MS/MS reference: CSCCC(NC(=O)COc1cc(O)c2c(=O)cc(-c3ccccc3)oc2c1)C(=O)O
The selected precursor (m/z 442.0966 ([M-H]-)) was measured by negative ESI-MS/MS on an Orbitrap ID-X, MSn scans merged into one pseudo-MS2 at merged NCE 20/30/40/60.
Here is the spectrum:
41.0030:3 63.0237:20 65.0030:9 101.0393:2 107.0134:5 119.0498:4 143.0497:8 145.0289:4 181.0650:2 209.0598:6 253.0494:100
